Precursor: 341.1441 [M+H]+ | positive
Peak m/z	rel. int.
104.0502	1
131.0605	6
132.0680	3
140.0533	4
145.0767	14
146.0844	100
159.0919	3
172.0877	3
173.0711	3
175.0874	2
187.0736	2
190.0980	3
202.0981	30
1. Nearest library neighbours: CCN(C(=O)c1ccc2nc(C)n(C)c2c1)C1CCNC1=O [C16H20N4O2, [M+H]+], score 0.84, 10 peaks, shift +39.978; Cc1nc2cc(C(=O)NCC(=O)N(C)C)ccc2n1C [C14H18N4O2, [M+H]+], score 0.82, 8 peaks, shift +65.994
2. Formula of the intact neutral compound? C18H20N4OS
3. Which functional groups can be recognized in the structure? amide; benzene ring; imidazole; thiazole
4. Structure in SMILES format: Cc1nc2ccc(C(=O)NCc3nc4c(s3)CCCC4)cc2n1C
5. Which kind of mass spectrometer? Bruker timsTOF Pro 2
6. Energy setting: 60 eV
7. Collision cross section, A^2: 195.4
